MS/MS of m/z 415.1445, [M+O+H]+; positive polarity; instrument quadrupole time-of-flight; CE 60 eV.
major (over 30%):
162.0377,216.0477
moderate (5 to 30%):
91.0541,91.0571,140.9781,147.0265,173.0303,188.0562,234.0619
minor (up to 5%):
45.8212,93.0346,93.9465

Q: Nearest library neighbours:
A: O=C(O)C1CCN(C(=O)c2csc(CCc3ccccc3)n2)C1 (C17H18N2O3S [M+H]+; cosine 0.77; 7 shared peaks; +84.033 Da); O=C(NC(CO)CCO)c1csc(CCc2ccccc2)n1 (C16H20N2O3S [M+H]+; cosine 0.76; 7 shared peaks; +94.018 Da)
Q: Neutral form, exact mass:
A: 398.1413
Q: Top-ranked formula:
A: C20H22N4O3S
Q: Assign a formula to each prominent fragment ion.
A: 216.0477 C12H10NOS+; 91.0541 C7H7+
Q: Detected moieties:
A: amide; alcohol; benzene ring; pyrrolidine; thiazole
Q: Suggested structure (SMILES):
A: CCc1nnc(C2CC(O)CN2C(=O)c2csc(CCc3ccccc3)n2)o1
Q: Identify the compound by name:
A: (3R,5R)-5-(5-ethyl-1,3,4-oxadiazol-2-yl)-1-[2-(2-phenylethyl)-1,3-thiazole-4-carbonyl]pyrrolidin-3-ol
